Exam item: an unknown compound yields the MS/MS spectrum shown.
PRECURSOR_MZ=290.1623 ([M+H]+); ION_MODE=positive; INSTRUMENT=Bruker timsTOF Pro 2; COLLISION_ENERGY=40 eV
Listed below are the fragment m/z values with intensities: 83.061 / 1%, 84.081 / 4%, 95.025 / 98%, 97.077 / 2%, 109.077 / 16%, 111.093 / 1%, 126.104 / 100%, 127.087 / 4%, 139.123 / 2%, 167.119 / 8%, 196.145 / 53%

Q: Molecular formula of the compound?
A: C14H19N5O2
Q: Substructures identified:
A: amide; piperidine; imidazole
Q: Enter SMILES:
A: CC(C)c1nc(C2CCCN(C(=O)c3cnc[nH]3)C2)no1
Q: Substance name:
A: 1-(1H-imidazole-5-carbonyl)-3-[5-(propan-2-yl)-1,2,4-oxadiazol-3-yl]piperidine
